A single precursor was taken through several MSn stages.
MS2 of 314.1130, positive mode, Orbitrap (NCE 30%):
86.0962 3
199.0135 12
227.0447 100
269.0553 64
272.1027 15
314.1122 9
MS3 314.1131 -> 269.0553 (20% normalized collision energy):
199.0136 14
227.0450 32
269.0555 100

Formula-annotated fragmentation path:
C16H16N3O4+ -(C2H7N)-> C14H9N2O4+
ADDUCT	[M+H]+
FORMULA	C16H15N3O4
SMILES	Cc1cc(C)c(C(=O)Nc2ccc3c(c2)NC(=O)CO3)c(=O)[nH]1
